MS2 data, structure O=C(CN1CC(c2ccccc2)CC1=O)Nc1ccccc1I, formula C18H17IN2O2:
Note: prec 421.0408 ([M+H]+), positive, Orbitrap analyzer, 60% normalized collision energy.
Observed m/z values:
faint at m/z 91.0542; 105.0699; 128.0621; 144.0809.
moderate at m/z 117.0699; 146.0965; 156.0808; 131.0856; 120.0808; 132.0808; 55.0179; 157.0649; 155.0603.
intense at m/z 145.0648; 129.0699; 174.0915.
